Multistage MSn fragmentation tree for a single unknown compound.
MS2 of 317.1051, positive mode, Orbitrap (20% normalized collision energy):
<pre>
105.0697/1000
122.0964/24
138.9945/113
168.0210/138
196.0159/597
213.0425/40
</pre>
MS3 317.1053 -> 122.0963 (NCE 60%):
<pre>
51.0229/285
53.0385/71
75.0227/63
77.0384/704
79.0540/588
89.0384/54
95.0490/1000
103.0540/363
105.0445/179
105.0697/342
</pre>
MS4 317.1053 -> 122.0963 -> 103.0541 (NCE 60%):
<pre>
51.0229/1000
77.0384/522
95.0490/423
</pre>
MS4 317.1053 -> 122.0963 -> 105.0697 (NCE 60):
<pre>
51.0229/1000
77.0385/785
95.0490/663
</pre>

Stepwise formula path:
C17H18ClN2O2+ -(C9H6ClNO2)-> C8H12N+ -(H5N)-> C8H7+
C17H18ClN2O2+ -(C9H6ClNO2)-> C8H12N+ -(H3N)-> C8H9+
1. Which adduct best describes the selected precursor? [M+H]+
2. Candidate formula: C17H17ClN2O2
3. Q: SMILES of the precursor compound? CC(NC(=O)CNC(=O)c1cccc(Cl)c1)c1ccccc1
